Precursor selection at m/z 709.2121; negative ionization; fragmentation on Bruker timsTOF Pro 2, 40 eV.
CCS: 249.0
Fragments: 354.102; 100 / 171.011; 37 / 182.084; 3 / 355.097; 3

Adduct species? [2M-H]-. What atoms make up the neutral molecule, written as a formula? C16H21NO6S. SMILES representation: COc1ccc(S(=O)(=O)CC(C)C(=O)N2CCC(C(=O)O)C2)cc1.
